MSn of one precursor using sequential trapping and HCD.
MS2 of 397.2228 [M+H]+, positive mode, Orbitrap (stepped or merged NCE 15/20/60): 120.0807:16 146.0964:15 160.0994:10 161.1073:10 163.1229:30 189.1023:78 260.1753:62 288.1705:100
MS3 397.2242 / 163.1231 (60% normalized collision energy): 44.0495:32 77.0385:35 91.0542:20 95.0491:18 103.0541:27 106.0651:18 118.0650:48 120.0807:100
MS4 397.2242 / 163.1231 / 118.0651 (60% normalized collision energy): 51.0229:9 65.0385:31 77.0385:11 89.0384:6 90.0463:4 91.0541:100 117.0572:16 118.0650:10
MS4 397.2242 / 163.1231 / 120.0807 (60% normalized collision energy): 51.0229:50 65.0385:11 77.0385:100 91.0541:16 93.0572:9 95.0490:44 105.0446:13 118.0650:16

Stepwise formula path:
C22H29N4O3+, minus C12H14N2O3 gives C10H15N2+, minus C2H7N gives C8H8N+
C22H29N4O3+, minus C12H14N2O3 gives C10H15N2+, minus C2H5N gives C8H10N+
- Which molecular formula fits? C22H28N4O3
- Translate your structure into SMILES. CC(C)C(NC(=O)N1CCN(c2ccccc2)CC1)C(=O)Nc1ccc(O)cc1
